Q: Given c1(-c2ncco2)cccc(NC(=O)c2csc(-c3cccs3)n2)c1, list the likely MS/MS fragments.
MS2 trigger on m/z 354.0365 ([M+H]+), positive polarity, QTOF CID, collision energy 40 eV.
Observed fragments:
122.007 381
124.003 21
144.045 24
165.979 200
193.974 999
336.026 45
